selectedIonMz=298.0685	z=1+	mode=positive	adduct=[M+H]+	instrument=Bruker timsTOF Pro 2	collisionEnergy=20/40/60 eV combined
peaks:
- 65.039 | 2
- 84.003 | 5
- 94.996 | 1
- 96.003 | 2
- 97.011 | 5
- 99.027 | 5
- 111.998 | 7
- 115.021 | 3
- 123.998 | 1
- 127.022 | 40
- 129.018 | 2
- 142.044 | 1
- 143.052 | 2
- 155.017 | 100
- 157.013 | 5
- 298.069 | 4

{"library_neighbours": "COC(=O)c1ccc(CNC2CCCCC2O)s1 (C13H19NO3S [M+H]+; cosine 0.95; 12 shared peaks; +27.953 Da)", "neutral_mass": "297.0606", "candidate_formulas": "C12H15N3O2S2 (+2.2 ppm), C11H12ClN5O3 (-5.5 ppm), C12H12FN3O3S (+9.7 ppm); 52 CHNOPSFCl formulas within 10 ppm", "formula": "C12H15N3O2S2", "fragments": "155.017 C7H7O2S+; 127.022 C6H7OS+; 99.027 C5H7S+; 97.011 C5H5S+; 84.003 C4H4S+", "smiles": "CCn1c(C)nnc1SCc1ccc(C(=O)OC)s1"}
